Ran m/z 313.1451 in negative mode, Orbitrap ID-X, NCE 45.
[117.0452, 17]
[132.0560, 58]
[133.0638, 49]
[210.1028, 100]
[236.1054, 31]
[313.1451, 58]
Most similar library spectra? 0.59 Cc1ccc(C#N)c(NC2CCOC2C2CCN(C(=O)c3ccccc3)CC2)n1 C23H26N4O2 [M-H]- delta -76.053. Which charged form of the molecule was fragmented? [M-H]-. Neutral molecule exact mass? 314.1531. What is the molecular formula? C20H18N4. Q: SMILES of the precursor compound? Cc1cc(C)n2c(Nc3ccccc3)c(-c3ccccc3)nc2n1. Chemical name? 5,7-dimethyl-N,2-diphenylimidazo[1,2-a]pyrimidin-3-amine.
